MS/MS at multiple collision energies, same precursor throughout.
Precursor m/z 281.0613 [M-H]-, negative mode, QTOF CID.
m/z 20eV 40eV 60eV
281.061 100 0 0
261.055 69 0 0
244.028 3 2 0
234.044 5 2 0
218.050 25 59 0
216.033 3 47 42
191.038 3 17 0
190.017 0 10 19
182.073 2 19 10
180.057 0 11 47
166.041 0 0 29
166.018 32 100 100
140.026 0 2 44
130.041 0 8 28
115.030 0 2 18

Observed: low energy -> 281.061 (C12H11ClFN4O-) base peak; high energy -> 166.018 (C7H5ClN3-) base peak.
Question: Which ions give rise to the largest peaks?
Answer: 261.055 C12H10ClN4O-; 218.050 C11H9ClN3-; 216.033 C11H7ClN3-; 191.038 C10H8ClN2-; 190.017 C9H5ClN3-; 180.057 C11H6N3-; 166.018 C7H5ClN3-; 130.041 C7H4N3-
Question: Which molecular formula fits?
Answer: C12H12ClFN4O
Question: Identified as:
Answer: (2S,4R)-1-(5-chloro-3-cyano-4-methylpyridin-2-yl)-4-fluoropyrrolidine-2-carboxamide
Question: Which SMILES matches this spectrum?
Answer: Cc1c(Cl)cnc(N2CC(F)CC2C(N)=O)c1C#N
